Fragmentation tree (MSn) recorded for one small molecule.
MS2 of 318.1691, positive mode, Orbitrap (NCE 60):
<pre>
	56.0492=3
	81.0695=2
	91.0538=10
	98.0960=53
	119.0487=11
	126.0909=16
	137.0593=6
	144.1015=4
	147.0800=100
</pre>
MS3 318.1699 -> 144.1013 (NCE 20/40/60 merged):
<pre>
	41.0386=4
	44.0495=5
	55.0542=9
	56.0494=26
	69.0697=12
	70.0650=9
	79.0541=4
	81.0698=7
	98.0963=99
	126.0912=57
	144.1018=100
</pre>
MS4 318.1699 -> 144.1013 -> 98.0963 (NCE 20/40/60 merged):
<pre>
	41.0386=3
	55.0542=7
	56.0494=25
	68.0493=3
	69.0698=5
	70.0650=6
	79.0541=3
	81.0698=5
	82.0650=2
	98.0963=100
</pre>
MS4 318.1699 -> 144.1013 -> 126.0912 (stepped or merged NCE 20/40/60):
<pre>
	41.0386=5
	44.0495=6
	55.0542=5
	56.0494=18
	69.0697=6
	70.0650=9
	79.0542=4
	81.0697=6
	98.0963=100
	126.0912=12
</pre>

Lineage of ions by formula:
C18H24NO4+ -(C11H10O2)-> C7H14NO2+ -(CH2O2)-> C6H12N+
C18H24NO4+ -(C11H10O2)-> C7H14NO2+ -(H2O)-> C7H12NO+
{"adduct": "[M+H]+", "formula": "C18H23NO4", "smiles": "CC1CC(C(=O)O)CN(C(=O)Cc2ccc3c(c2)CCCO3)C1"}
